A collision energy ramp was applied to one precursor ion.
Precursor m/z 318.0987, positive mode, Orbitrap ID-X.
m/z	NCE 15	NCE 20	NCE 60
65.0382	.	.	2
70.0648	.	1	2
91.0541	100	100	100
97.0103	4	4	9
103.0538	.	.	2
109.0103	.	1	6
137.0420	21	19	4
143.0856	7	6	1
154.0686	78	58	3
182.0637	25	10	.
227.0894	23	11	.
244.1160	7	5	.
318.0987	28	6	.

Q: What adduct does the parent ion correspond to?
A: [M+H]+
Q: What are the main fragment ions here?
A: 182.0637 C9H12NOS+; 154.0686 C8H12NS+; 137.0420 C8H9S+; 91.0541 C7H7+
Q: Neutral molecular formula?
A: C17H19NOS2
Q: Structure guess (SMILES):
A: O=C(CSCc1ccccc1)NCC1(c2ccsc2)CC1
Q: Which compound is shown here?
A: 2-(benzylsulfanyl)-N-{[1-(thiophen-3-yl)cyclopropyl]methyl}acetamide
